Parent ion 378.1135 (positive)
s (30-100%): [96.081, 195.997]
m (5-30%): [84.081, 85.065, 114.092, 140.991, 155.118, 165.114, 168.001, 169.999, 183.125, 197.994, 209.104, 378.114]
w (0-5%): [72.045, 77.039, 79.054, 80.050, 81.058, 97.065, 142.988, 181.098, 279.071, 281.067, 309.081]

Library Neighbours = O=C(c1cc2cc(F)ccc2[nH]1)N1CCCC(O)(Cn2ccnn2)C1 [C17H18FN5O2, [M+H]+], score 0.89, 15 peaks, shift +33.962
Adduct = [M+H]+
Formula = C17H17ClFN5O2
Fragments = 209.104 C9H13N4O2+, 195.997 C9H4ClFNO+, 168.001 C8H4ClFN+, 114.092 C6H12NO+, 96.081 C6H10N+
Smiles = O=C(c1[nH]c2ccc(F)cc2c1Cl)N1CCCC(O)(Cn2ccnn2)C1
Instrument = Bruker timsTOF Pro 2
Collision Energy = 20/40/60 eV combined
Ccs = 186.7
